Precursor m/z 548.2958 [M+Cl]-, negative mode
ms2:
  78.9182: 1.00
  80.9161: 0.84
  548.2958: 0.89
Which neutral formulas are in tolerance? C23H43N7O6 (-2.1 ppm), C29H41F2N5O (-3.0 ppm), C25H45FN5O3P (+3.9 ppm); 48 CHNOPSFCl formulas within 5 ppm. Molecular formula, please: C29H41F2N5O. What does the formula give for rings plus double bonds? 11. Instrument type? Orbitrap ID-X. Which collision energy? merged NCE 20/30/60.
